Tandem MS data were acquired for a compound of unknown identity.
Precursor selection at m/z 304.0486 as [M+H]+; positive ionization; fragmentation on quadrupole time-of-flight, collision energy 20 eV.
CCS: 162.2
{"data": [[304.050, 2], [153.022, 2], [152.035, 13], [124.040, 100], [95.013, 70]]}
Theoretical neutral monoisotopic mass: 303.0411. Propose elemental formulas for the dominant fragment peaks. 124.040 C6H6NO2+, 95.013 C5H3O2+. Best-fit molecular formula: C14H10ClN3O3. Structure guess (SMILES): O=C(NCc1nc(-c2ccccc2Cl)no1)c1ccco1.
